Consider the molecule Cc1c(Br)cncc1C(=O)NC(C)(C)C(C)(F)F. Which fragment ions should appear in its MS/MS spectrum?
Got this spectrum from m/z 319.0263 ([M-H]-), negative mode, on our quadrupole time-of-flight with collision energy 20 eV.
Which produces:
319.027:100[C12H14BrF2N2O-] 299.021:65[C12H13BrFN2O-] 279.014:76[C12H12BrN2O-] 263.990:9[C11H9BrN2O-] 252.999:4[C10H10BrN2O-] 194.956:2[C7H4BrN2-] 169.961:5[C6H5BrN-] 78.919:4[Br-]
